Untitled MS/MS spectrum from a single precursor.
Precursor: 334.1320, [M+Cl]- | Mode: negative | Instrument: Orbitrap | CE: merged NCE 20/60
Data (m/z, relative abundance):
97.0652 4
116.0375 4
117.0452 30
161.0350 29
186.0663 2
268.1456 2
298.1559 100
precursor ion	C17H21ClN3O2-
fragments	298.1559 C17H20N3O2-, 117.0452 C7H5N2-, 116.0375 C7H4N2-
neutral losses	ClH (hydrogen chloride) to 298.1559
formula	C17H21N3O2
groups	amide; benzene ring; imidazole
smiles	O=C(c1cccc2[nH]cnc12)N1CCOCC2(CCCC2)C1
name	10-(1H-1,3-benzodiazole-4-carbonyl)-7-oxa-10-azaspiro[4.6]undecane
